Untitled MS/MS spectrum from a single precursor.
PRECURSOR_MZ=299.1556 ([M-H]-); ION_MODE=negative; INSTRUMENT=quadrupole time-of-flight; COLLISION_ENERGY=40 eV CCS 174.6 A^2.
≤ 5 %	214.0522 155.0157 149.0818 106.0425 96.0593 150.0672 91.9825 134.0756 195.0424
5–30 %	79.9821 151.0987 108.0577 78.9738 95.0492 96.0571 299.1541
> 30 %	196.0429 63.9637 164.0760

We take [M-H]-, so the intact neutral weighs 299.1556 + 1.0073 = 300.1629 Da.
Entry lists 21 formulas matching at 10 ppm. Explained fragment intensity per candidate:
C11H18F2N8 +2.1 ppm, 69%
C13H24N4O2S +2.9 ppm, 100%
C18H21FN2O -3.0 ppm, 69%
C15H25ClN2O2 +8.1 ppm, 59%
C14H25N2O3P +8.7 ppm, 47%
Under C13H24N4O2S, m/z 63.9637 reads as O2S-; under C11H18F2N8 it has no valid formula.
Fragment-based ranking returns C13H24N4O2S; error = +2.9 ppm, RDBE = 4.
So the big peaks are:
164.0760 C6H14NO2S-, loss of C7H9N3
151.0987 C7H11N4-, loss of C6H12O2S
108.0577 C5H6N3-, loss of C8H17NO2S
96.0571 C4H6N3-, loss of C9H17NO2S
79.9821 H2NO2S-, loss of C13H21N3
78.9738 HNO2S-, loss of C13H22N3
63.9637 O2S-, loss of C13H23N4
Fragment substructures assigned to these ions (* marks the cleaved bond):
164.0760 *NS(=O)(=O)CC(CC)CC
151.0987 *NC1CCc2nnc(C)n2C1
79.9821 *NS(*)(=O)=O
78.9738 *NS(*)(=O)=O
The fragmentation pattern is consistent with n1nc(C)n2c1CCC(NS(=O)(=O)CC(CC)CC)C2, formula C13H24N4O2S.
